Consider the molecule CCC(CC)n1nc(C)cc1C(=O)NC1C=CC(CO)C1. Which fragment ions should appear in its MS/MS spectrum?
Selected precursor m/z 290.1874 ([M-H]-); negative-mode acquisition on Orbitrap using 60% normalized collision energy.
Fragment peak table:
{"mz": [41.9981, 81.0453, 110.0971, 143.0609],
 "RelativeIntensity": [100, 74, 6, 4]}
